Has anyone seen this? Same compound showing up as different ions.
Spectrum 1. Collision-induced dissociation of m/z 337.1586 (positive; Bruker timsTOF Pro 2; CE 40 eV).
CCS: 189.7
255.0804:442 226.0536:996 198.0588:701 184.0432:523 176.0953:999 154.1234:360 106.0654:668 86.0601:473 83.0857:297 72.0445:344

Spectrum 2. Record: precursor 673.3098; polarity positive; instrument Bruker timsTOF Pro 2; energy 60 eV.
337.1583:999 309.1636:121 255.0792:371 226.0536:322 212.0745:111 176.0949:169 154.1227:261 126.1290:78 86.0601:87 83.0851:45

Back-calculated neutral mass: 336.1513 from 337.1586 as [M+H]+, 336.1513 from 673.3098 as [2M+H]+.
- Neutral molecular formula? C17H24N2O3S
- Annotate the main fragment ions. from the [2M+H]+ precursor, 337.1583 C17H25N2O3S+, 255.0792 C11H15N2O3S+, 226.0536 C10H12NO3S+, 176.0949 C10H12N2O+, 154.1227 C9H16NO+
- 2D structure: CS(=O)(=O)c1ccc(N2CCN(CC3CCCC3)C(=O)C2)cc1
